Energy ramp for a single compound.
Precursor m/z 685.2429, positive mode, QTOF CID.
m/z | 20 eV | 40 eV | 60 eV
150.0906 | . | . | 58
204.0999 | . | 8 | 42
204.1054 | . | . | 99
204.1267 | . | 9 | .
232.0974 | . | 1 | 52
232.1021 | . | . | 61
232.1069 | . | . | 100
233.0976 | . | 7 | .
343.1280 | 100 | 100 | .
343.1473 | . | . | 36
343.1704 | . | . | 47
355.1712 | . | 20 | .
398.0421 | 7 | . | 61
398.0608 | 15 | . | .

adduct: [2M+H]+
fragments: 232.0974 C13H14NO3+, 150.0906 C9H12NO+
formula: C16H17F3N2O3
smiles: O=C1CC(C(=O)N2CCc3ccc(O)cc3C2)CN1CC(F)(F)F
